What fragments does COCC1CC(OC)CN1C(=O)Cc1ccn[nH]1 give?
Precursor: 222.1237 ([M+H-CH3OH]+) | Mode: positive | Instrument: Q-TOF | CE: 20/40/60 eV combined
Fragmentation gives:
high (30-100%): 81.045 [C4H5N2+],222.124 [C11H16N3O2+]. mid (5-30%): 82.065 [C5H8N+],91.055 [C7H7+],114.092 [C6H12NO+]. low (0-5%): 67.041 [C4H5N+],109.040 [C5H5N2O+].
CCS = 144.0
